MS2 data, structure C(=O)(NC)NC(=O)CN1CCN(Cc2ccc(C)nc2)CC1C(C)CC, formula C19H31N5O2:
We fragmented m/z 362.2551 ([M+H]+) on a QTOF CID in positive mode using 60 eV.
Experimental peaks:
[106.066:999] [C7H8N+] | [77.040:220] [C6H5+] | [97.077:145] | [79.055:141] [C6H7+] | [108.081:59] [C7H10N+] | [84.069:46] [C4H8N2+] | [203.142:26] | [120.081:22] [C8H10N+]
